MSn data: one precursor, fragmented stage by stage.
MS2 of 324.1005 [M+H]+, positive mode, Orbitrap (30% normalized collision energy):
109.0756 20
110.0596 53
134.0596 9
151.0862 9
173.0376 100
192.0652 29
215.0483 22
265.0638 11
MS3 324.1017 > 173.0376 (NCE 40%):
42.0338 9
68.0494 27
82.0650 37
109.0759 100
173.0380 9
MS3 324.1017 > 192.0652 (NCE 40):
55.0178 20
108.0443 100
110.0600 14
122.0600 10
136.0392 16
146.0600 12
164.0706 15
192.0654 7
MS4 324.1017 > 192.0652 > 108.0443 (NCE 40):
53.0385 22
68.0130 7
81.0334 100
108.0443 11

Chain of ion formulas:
C14H18N3O4S+ -(C8H9NO2)-> C6H9N2O2S+
Formula: C14H17N3O4S
Smiles: CC1=NS(=O)(=O)NC(C)=C1CCC(=O)Nc1ccc(O)cc1
